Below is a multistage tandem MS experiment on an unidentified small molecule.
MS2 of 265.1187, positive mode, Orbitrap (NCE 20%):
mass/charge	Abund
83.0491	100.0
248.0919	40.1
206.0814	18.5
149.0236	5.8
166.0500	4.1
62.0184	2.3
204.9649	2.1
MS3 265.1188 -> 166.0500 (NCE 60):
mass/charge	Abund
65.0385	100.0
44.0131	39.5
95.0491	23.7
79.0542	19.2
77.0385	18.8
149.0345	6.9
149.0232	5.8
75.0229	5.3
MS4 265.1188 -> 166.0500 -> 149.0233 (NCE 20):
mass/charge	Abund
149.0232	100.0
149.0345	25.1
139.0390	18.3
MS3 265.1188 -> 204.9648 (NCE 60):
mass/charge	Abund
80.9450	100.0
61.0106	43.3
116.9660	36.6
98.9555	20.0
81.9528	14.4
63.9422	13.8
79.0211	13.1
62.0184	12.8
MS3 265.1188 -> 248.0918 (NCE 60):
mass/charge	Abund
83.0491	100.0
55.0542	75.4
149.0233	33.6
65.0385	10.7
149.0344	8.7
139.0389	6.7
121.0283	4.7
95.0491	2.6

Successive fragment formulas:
C13H17N2O4+ -(C5H9NO)-> C8H8NO3+ -(H3N)-> C8H5O3+
C13H17N2O4+ -(H3N)-> C13H14NO4+
Q: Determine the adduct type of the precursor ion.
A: [M+H]+
Q: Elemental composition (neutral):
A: C13H16N2O4
Q: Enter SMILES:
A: C(N)(=O)CC(C)(C)NC(=O)c1ccc(C(=O)O)cc1
